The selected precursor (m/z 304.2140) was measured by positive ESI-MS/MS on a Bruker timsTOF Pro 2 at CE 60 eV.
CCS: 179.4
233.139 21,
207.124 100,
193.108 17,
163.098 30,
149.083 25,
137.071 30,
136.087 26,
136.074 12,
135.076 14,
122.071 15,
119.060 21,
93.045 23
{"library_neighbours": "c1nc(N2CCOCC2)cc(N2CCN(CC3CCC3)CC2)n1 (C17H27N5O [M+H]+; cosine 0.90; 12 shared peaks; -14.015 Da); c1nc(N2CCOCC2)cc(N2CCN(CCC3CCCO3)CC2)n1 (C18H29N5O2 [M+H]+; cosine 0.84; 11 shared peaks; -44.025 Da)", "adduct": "[M+H]+", "formula": "C16H25N5O", "rdbe": "7", "smiles": "c1nc(N2CCOCC2)cc(N2CCN(CC3CC3)CC2)n1", "name": "4-{6-[4-(cyclopropylmethyl)piperazin-1-yl]pyrimidin-4-yl}morpholine"}
